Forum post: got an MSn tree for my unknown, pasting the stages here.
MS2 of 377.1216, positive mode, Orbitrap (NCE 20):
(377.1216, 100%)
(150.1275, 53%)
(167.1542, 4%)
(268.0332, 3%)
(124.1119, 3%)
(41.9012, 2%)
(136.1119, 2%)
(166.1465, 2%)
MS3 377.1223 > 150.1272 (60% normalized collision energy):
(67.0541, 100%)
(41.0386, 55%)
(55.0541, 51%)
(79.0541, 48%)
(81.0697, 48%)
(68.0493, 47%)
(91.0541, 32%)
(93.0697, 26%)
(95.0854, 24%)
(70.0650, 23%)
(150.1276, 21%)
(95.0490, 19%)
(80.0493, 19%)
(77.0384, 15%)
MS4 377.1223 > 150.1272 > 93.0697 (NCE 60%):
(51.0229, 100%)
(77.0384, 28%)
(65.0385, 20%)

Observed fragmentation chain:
C19H26BrN2O+ -(C9H10BrNO)-> C10H16N+ -(C3H7N)-> C7H9+
Note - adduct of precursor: [M+H]+. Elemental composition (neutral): C19H25BrN2O. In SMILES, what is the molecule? O=C(CCc1ccccc1Br)N1CC(N2CC3CCCC3C2)C1.
